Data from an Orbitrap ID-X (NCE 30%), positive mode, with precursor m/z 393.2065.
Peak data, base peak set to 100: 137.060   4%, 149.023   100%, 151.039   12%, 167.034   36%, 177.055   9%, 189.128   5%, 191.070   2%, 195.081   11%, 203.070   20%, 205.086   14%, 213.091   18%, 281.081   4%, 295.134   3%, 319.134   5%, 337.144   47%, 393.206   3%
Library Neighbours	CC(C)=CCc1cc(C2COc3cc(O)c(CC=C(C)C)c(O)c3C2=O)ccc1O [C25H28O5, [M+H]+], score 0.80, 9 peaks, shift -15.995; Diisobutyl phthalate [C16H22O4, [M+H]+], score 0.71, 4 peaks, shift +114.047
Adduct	[M+H]+
Candidate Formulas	C12H27F3N6O5 (-0.7 ppm), C25H28O4 (+1.2 ppm), C19H29N4O3P (+3.8 ppm), C17H32F4O3S (-4.1 ppm); 39 CHNOPSFCl formulas within 5 ppm
Formula	C25H28O4
Fragments	337.144 C21H21O4+, 213.091 C14H13O2+, 205.086 C12H13O3+, 203.070 C12H11O3+, 195.081 C14H11O+, 177.055 C10H9O3+, 151.039 C8H7O3+, 149.023 C8H5O3+
Class	Phenylpropanoids and polyketides > Flavonoids
Np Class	Shikimates and Phenylpropanoids > Flavonoids
Smiles	CC(C)=CCc1cc(C2CC(=O)c3ccc(O)c(CC=C(C)C)c3O2)ccc1O
Name	Glabrol
